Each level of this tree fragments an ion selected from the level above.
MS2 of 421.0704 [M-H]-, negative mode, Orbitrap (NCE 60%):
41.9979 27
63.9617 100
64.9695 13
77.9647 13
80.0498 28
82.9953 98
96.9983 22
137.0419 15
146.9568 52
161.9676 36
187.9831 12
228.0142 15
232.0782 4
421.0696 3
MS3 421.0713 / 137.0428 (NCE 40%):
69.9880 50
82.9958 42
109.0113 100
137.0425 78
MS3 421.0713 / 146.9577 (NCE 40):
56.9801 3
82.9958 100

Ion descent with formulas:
C19H21N2O3S3-, minus C11H12N2O3S2 gives C8H9S-
C19H21N2O3S3-, minus C15H18N2OS gives C4H3O2S2-
Formula	C19H22N2O3S3
Smiles	O=C(c1cc2c(s1)CCCC2)N1CC2CC1CC2NS(=O)(=O)c1cccs1
Name	N-[2-(4,5,6,7-TETRAHYDRO-1-BENZOTHIOPHENE-2-CARBONYL)-2-AZABICYCLO[2.2.1]HEPTAN-5-YL]THIOPHENE-2-SULFONAMIDE
